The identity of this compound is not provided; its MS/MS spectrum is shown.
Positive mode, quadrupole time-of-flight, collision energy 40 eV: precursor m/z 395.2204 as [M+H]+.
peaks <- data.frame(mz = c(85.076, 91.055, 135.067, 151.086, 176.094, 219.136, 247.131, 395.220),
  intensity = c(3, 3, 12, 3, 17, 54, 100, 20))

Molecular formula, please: C21H26N6O2
Which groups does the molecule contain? amide, alcohol, aniline nitrogen, benzene ring, piperazine
Canonical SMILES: Cc1nnc2ccc(N3CCN(C(=O)C(C)(O)CCc4ccccc4)CC3)nn12
